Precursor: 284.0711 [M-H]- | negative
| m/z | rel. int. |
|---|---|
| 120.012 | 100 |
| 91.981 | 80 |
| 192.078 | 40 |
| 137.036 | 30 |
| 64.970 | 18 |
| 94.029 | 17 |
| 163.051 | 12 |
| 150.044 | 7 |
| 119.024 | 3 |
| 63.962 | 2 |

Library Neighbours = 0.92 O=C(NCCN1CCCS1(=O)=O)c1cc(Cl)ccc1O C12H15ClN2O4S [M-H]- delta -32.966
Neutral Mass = 285.0783
Formula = C11H15N3O4S
Precursor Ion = C11H14N3O4S-
Fragments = 192.078 C9H10N3O2-; 137.036 C6H5N2O2-; 120.012 C3H6NO2S-; 91.981 CH2NO2S-; 64.970 HO2S-
Groups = amide, sulfonamide, pyridine
Smiles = O=C(NCCN1CCCS1(=O)=O)c1cccnc1O
Instrument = Bruker timsTOF Pro 2
Collision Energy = 40 eV
Ccs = 159.7
